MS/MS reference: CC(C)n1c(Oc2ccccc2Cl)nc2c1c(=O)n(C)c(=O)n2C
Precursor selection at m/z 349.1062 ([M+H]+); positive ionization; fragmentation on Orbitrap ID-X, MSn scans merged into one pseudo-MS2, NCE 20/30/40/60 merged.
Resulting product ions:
307.059; 100 / 349.106; 33 / 250.038; 25 / 222.043; 25 / 69.045; 9 / 42.034; 9 / 196.059; 8 / 67.029; 7 / 139.037; 5 / 111.043; 4 / 122.035; 3 / 181.016; 3 / 139.006; 3 / 159.055; 3 / 68.037; 2 / 186.066; 2
